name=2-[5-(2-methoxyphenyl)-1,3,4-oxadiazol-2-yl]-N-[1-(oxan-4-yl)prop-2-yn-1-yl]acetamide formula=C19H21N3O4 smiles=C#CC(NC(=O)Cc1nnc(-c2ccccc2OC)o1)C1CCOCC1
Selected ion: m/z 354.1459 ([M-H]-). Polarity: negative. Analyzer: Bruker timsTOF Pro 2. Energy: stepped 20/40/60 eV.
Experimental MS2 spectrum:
ProductMz & Relative & annotation \\
134.037 & 3 & C6H4N3O- \\
147.056 & 24 & C8H7N2O- \\
162.091 & 13 & C10H12NO- \\
178.087 & 15 & C10H12NO2- \\
189.068 & 30 & C10H9N2O2- \\
269.080 & 3 &  \\
311.141 & 100 & C18H19N2O3- \\
354.148 & 27 & C19H20N3O4- \\
